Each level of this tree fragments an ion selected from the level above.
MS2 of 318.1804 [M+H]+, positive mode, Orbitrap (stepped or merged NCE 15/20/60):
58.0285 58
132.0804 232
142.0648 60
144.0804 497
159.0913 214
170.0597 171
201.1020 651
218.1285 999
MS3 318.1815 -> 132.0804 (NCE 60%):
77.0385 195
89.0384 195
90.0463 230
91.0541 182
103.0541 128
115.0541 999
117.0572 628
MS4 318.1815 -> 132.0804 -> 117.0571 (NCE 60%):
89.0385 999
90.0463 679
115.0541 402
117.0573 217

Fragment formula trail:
C17H24N3O3+ -(C8H14N2O3)-> C9H10N+ -(CH3)-> C8H7N+
{"formula": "C17H23N3O3", "smiles": "CNC(=O)C(Cc1c[nH]c2ccccc12)NC(=O)OC(C)(C)C", "name": "Tert-butyl N-[2-(1H-indol-3-yl)-1-(methylcarbamoyl)ethyl]carbamate"}
